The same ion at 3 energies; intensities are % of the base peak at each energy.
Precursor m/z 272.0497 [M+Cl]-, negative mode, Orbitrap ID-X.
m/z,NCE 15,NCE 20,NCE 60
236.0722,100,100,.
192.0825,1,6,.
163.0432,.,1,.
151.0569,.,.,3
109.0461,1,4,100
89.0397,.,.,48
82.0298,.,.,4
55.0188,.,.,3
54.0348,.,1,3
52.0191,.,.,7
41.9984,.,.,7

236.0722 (C12H11FNO3-) is most intense at low collision energy but is overtaken by 109.0461 (C7H6F-) at high collision energy.
1. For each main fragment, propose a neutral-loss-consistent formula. 236.0722 C12H11FNO3-; 109.0461 C7H6F-; 89.0397 C7H5-
2. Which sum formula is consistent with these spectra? C12H12FNO3
3. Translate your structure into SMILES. N(C(=O)c1cc(C)cc(F)c1)C1(C(=O)O)CC1
